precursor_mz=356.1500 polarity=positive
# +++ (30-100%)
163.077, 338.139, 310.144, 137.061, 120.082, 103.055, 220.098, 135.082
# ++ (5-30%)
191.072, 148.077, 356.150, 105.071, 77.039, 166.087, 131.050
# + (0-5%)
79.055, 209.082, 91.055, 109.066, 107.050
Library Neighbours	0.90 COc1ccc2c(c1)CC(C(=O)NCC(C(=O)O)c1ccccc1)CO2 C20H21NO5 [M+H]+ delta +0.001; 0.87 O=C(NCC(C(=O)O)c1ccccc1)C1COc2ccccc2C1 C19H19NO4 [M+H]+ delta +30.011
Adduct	[M+H]+
Formula	C20H21NO5
Fragments	338.139 C20H20NO4+, 310.144 C19H20NO3+, 163.077 C10H11O2+, 137.061 C8H9O2+, 120.082 C8H10N+
Smiles	COc1ccc2c(c1)OCC(C(=O)NCC(C(=O)O)c1ccccc1)C2
Instrument	Bruker timsTOF Pro 2
Collision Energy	stepped 20/40/60 eV
Ccs	177.7
